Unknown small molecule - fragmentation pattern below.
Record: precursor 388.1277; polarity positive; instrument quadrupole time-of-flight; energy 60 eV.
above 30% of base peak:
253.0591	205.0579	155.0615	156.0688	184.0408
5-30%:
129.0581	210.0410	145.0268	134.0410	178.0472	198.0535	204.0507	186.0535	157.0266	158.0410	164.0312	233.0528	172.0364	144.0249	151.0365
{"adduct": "[M+H]+", "formula": "C20H16F3N3O2", "smiles": "Cc1cc(=O)c(C(=O)N(C)c2ccccc2)nn1-c1cccc(C(F)(F)F)c1"}
